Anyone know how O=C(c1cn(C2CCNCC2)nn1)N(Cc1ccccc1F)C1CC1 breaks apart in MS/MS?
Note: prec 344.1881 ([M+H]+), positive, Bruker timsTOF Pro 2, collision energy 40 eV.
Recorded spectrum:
#mz	Abund %	annotation
109.0456	100	C7H6F+
84.0822	37	C5H10N+
82.0665	12	C5H8N+
164.0875	5	C10H11FN+
83.0299	3
136.0566	2	C8H7FN+
164.0516	2	C9H7FNO+
124.0636	2
121.0455	2	C8H6F+
